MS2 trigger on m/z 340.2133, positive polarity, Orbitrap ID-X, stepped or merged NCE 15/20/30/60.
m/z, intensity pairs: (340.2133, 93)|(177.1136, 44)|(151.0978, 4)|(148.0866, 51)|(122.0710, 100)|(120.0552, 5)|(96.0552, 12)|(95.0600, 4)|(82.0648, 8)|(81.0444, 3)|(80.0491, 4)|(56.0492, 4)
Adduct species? [M+H]+. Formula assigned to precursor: C19H26N5O+. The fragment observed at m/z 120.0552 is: C6H6N3+. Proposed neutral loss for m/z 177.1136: C10H13NO. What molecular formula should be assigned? C19H25N5O. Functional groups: amide, tertiary amine, aniline nitrogen, benzene ring, piperazine. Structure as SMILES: C(C(=O)Nc1c(C)cc(C)cc1C)N1CCN(c2cccnn2)CC1.
